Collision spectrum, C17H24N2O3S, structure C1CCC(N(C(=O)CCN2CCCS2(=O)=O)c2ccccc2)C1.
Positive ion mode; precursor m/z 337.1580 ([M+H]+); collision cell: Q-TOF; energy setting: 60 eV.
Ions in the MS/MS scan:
strong (>30%): 94.066 134.027
medium (5-30%): 70.066 77.039 92.050 120.045 130.065
weak (<5%): 120.081 148.076
